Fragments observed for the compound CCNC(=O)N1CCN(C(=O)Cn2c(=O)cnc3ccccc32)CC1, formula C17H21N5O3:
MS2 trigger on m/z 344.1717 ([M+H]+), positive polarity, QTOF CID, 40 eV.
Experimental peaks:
{"data": {"87.093": [0.15, "C4H11N2+"],"131.061": [1.00, "C8H7N2+"],"159.056": [0.59, "C9H7N2O+"],"187.051": [0.30, "C10H7N2O2+"]}}
CCS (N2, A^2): 173.8
